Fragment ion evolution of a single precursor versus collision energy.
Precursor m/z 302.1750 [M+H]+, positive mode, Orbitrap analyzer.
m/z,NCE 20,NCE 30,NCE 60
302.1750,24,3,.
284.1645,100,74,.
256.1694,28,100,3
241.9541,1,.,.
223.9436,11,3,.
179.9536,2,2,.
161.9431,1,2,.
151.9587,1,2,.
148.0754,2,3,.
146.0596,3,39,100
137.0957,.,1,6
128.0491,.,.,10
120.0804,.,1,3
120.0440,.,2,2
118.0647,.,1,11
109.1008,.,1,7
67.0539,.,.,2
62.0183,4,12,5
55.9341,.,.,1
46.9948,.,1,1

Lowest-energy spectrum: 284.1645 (C18H22NO2+) on top. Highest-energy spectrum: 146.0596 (C9H8NO+) on top.
{"fragments": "284.1645 C18H22NO2+; 256.1694 C17H22NO+; 146.0596 C9H8NO+; 118.0647 C8H8N+", "formula": "C18H23NO3", "smiles": "CC1(C(=O)O)CCC(C(=O)N2CCc3ccccc32)C1(C)C"}
